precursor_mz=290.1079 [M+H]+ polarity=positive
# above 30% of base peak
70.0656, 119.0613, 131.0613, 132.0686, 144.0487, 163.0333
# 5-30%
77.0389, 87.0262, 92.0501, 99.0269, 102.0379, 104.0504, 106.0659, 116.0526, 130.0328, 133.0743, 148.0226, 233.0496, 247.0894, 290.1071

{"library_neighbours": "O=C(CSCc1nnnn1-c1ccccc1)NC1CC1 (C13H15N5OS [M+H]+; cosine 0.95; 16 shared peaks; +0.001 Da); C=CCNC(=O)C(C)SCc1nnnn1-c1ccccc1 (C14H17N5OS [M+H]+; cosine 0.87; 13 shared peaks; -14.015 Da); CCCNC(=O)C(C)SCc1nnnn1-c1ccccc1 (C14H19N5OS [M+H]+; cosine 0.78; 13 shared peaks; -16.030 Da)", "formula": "C13H15N5OS", "diagnostic_ions": "77.0389 = phenyl", "smiles": "C=CCNC(=O)CSCc1nnnn1-c1ccccc1", "instrument": "Bruker timsTOF Pro 2", "collision_energy": "20/40/60 eV combined", "ccs": "166.7"}
